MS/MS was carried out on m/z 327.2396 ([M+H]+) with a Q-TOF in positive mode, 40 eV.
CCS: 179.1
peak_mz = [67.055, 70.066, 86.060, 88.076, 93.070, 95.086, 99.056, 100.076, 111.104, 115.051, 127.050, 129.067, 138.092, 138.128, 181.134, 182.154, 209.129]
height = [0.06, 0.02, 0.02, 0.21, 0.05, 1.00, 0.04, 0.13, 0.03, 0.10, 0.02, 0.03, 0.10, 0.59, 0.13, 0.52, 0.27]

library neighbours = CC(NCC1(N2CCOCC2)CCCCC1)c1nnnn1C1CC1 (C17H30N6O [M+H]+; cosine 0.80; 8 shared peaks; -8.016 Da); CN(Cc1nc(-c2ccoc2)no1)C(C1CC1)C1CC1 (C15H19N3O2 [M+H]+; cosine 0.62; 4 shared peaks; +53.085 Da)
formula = C16H30N4O3
fragments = 209.129 C11H17N2O2+, 182.154 C11H20NO+, 138.128 C9H16N+, 95.086 C7H11+, 88.076 C4H10NO+
smiles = CNC(=O)NC(=O)C(C)NCC1(N2CCOCC2)CCCCC1
name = 3-methyl-1-[2-({[1-(morpholin-4-yl)cyclohexyl]methyl}amino)propanoyl]urea
